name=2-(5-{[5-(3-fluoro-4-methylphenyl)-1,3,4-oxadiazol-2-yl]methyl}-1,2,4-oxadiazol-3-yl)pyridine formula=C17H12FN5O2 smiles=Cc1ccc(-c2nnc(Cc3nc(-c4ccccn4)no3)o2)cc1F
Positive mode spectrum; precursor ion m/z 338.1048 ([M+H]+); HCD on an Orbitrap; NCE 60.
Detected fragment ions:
(148.056; 4)
(137.040; 14)
(120.056; 100)
(115.055; 2)
(109.045; 3)
(96.045; 57)
(78.034; 14)
(56.013; 8)
